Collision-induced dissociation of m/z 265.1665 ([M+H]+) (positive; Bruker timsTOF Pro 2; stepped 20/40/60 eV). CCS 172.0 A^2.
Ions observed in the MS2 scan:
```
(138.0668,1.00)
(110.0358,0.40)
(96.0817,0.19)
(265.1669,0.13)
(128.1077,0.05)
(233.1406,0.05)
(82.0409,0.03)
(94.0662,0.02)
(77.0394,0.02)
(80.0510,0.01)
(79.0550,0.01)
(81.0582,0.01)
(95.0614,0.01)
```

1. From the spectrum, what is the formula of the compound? C13H20N4O2
2. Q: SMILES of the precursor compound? CCn1cc(NC(=O)N2CC=C(COC)CC2)cn1
